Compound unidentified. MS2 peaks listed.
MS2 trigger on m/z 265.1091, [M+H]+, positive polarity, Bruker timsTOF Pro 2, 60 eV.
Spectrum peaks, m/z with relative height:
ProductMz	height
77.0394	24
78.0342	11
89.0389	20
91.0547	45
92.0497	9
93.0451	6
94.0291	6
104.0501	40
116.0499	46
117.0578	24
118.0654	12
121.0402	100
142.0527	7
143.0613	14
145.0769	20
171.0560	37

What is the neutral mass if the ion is [M+H]+? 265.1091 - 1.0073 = 264.1018 Da.
Note: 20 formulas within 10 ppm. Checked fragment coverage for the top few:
C12H13FN4O2 -1.6 ppm, 100%
C15H12N4O +2.7 ppm, 100%
C13H17N2O2P -3.6 ppm, 100%
Parsimony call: C15H12N4O (+2.7 ppm, RDBE 12) beats C12H13FN4O2, which covers the fragments equally but needs more heteroatom kinds.
Fragments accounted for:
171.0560 C10H7N2O+, loss of C5H6N2
145.0769 C9H9N2+, loss of C6H4N2O
143.0613 C9H7N2+, loss of C6H6N2O
142.0527 C9H6N2+, loss of C6H7N2O
121.0402 C6H5N2O+, loss of C9H8N2
93.0451 C5H5N2+, loss of C10H8N2O
78.0342 C5H4N+, loss of C10H9N3O
77.0394 C6H5+, loss of C9H8N4O; phenyl
The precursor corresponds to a C15H12N4O species with structure c1c(C(=O)Nc2cccnc2)ncn1-c1ccccc1.
